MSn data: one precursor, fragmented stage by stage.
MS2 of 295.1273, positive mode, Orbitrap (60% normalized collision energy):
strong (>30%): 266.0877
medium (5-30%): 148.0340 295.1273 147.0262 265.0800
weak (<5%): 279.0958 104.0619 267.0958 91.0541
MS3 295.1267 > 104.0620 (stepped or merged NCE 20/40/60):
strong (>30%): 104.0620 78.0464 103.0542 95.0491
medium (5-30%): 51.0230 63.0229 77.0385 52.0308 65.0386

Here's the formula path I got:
C18H19N2S+ -(C10H11N2S)-> C8H8+
{"adduct": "[M+H]+", "formula": "C18H18N2S", "class": "Organoheterocyclic compounds > Azoles > Thiazoles", "name": "Fatostatin", "smiles": "CCCc1cc(-c2nc(-c3ccc(C)cc3)cs2)ccn1"}
